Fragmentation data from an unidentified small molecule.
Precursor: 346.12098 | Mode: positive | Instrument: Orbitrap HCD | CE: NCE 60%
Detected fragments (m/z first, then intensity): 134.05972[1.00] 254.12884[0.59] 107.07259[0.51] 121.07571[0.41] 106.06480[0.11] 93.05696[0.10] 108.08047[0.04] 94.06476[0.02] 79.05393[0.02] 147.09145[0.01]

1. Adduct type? [M+H]+
2. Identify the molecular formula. C17H19N3O3S
3. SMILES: Cc1ccc(CC(=O)Nc2cccc(N3CCCS3(=O)=O)c2)cn1
